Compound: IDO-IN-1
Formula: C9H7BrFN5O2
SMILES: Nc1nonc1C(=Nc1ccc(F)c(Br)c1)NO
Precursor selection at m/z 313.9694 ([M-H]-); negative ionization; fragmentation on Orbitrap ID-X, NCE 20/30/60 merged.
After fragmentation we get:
**large (> 30 %)** 78.9186 [Br-],188.9354
**medium (5–30 %)** 41.9982 [CNO-],200.9353,212.9464 [C7H3BrFN2-],255.9519,280.9470 [C9H3BrFN4O-],313.9684 [C9H6BrFN5O2-]
